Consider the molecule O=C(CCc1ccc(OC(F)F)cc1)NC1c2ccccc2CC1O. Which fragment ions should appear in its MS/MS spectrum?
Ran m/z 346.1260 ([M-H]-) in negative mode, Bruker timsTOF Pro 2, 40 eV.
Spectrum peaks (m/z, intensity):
mass	214.0678	197.0418	148.0765	328.1162	143.0313	130.0654	199.0575	169.0461	181.0464	149.0610	146.0605	164.0721
rel_int	100	58	53	39	31	19	16	11	11	11	9	8
assignment	-	C10H7F2O2-	C9H10NO-	C19H16F2NO2-	C7H5F2O-	C9H8N-	C10H9F2O2-	-	-	C9H9O2-	C9H8NO-	C9H10NO2-
Ion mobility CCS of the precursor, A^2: 181.4
